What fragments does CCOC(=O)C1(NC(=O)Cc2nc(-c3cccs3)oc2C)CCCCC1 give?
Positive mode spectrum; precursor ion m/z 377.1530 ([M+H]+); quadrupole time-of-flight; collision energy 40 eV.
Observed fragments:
# Big peaks (over 30%)
98.0973 [C6H12N+]	178.0332 [C9H8NOS+]
# Mid-size peaks (5 to 30%)
81.0707 [C6H9+]	110.0068	206.0285 [C10H8NO2S+]	303.1169 [C16H19N2O2S+]
# Small peaks (up to 5%)
110.9909	124.0766 [C7H10NO+]	127.0763 [C7H11O2+]	205.0445 [C10H9N2OS+]	285.1063 [C16H17N2OS+]
